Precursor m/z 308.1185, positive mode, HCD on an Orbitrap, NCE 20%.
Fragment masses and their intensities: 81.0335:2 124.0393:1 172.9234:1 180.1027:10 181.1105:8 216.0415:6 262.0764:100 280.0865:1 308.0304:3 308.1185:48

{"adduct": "[M+H]+", "fragments": "262.0764 C11H12N5OS+", "formula": "C13H17N5O2S", "groups": "ester, thioether, pyrazole, pyrimidine", "smiles": "CCOC(=O)c1cnc(SC)nc1Nc1cc(C)nn1C"}
